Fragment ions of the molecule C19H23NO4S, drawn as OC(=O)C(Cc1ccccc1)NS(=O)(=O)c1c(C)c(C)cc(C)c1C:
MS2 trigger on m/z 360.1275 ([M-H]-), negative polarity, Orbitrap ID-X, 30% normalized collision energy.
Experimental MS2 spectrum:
strong (>30%): 197.063
medium (5-30%): 212.074 133.102 63.962
weak (<5%): 147.045
